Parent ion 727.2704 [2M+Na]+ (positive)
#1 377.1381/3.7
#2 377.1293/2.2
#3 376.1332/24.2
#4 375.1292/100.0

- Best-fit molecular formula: C18H19F3N2O2
- Instrument: Bruker timsTOF Pro 2
- Energy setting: stepped 20/40/60 eV
- Collision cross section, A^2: 247.5
